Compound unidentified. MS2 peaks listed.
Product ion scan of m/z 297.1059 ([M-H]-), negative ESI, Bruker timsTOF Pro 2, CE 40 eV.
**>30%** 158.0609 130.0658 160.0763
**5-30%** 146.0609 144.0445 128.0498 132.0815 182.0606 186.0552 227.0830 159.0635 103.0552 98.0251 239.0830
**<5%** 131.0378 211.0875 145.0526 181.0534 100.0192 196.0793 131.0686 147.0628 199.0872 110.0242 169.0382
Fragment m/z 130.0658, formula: C9H8N-. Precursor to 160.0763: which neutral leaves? C4H5F2NO2. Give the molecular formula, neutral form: C14H16F2N2O3. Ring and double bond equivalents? 7. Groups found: amide; lactam; alcohol; benzene ring. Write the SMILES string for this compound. CN1C(=O)CC(C(=O)NCC(F)(F)CO)c2ccccc21.
